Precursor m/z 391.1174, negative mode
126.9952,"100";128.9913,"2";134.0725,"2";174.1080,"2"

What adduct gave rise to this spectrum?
[M+HCOO]-
Neutral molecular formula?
C17H19ClN4O2
Exercise: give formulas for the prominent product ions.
126.9952 C6H4ClO-
Assigned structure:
O=C(CN1CCc2cncnc2C1)NCCOc1cccc(Cl)c1
Record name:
N-[2-(3-chlorophenoxy)ethyl]-2-{5H,6H,7H,8H-pyrido[3,4-d]pyrimidin-7-yl}acetamide
Instrument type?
Bruker timsTOF Pro 2
Which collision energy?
60 eV
CCS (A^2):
194.7
